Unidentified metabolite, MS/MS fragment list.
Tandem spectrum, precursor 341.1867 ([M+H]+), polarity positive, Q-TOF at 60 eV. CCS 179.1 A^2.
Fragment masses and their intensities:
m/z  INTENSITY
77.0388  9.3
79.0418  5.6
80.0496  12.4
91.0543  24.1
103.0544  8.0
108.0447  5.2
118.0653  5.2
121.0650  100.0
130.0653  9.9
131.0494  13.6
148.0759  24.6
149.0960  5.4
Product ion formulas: 148.0759 C9H10NO+, 131.0494 C9H7O+, 130.0653 C9H8N+, 121.0650 C8H9O+, 103.0544 C8H7+, 91.0543 C7H7+, 80.0496 C5H6N+, 77.0388 C6H5+. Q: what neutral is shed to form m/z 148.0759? C11H15NO2. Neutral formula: C20H24N2O3. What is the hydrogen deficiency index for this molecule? 10. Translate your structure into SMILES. c1cc(C(CC)C(=O)NC2CCOC2c2cccnc2)ccc1OC. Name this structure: 2-(4-methoxyphenyl)-N-[(2R,3S)-2-(pyridin-3-yl)oxolan-3-yl]butanamide.
